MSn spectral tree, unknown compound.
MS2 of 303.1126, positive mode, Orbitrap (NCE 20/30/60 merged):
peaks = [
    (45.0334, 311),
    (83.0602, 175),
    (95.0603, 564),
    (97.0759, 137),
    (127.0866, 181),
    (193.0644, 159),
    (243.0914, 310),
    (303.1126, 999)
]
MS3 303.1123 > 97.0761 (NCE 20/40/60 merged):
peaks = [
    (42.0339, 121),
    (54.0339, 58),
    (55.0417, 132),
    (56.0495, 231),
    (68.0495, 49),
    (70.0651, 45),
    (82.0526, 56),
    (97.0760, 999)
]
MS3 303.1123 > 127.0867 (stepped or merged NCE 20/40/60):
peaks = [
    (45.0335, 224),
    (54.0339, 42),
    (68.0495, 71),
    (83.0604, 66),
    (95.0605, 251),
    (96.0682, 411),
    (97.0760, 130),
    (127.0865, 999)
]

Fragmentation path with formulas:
C11H19N4O4S+ -(C6H10N2O4S)-> C5H9N2+
C11H19N4O4S+ -(C5H8N2O3S)-> C6H11N2O+
Question: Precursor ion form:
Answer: [M+H]+
Question: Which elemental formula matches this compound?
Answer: C11H18N4O4S
Question: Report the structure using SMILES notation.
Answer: COCC(=O)N1CCN(S(=O)(=O)c2cn(C)cn2)CC1
